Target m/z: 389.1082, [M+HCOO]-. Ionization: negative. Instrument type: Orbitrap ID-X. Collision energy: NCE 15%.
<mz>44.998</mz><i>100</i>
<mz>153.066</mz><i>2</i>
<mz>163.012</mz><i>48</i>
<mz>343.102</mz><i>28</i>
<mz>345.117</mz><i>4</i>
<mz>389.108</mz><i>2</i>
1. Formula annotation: C14H15F3N4O3
2. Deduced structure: Cc1noc(C)c1CC(=O)NCCn1nc(C(F)(F)F)ccc1=O
